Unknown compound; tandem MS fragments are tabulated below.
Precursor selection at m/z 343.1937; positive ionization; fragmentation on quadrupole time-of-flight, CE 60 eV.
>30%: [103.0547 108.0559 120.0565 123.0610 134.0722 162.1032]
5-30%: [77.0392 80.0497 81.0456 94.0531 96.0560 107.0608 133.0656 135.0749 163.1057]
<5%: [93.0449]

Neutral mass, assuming [M+H]+: 343.1937 - 1.0073 = 342.1864 Da.
Elemental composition C19H23FN4O (+2.4 ppm, RDBE 10), picked from 41 formulas within 10 ppm.
Given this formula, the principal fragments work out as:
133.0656 C9H9O+, loss of C10H15FN4
123.0610 C8H8F+, loss of C11H16N4O
108.0559 C5H6N3+, loss of C14H18FNO
107.0608 C6H7N2+, loss of C13H17FN2O
103.0547 C8H7+, loss of C11H17FN4O
96.0560 C4H6N3+, loss of C15H18FNO
80.0497 C5H6N+, loss of C14H18FN3O
The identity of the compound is CC(C(=O)N(C)C1CCCN(c2cccnn2)C1)c1cccc(F)c1, formula C19H23FN4O.
